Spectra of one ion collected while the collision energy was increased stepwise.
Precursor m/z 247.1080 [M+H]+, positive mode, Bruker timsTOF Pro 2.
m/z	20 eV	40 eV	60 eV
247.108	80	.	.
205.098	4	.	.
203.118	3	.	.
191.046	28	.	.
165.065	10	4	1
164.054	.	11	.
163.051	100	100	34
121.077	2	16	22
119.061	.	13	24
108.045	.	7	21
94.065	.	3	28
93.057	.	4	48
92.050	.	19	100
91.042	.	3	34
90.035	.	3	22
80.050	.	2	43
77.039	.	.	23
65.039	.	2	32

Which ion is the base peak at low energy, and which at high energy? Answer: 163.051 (C8H7N2O2+) and 92.050 (C6H6N+), respectively.
{"formula": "C13H14N2O3", "smiles": "C=CCCC(=O)Nc1ccc2c(c1)oc(=O)n2C", "name": "N-(3-methyl-2-oxo-2,3-dihydro-1,3-benzoxazol-6-yl)pent-4-enamide"}
